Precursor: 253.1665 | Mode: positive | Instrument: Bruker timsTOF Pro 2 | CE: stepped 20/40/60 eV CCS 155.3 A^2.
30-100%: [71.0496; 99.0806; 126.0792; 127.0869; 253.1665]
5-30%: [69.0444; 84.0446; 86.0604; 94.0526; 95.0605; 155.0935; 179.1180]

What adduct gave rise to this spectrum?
[M+H]+
Formula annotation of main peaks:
155.0935 C6H11N4O+; 99.0806 C6H11O+; 94.0526 C5H6N2+; 86.0604 C4H8NO+; 71.0496 C4H7O+
Note: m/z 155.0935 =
C6H11N4O+
Which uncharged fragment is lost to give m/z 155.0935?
C6H10O
Molecular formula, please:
C12H20N4O2
Output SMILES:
CCOC1CC(NC2COCC2n2ccnn2)C1
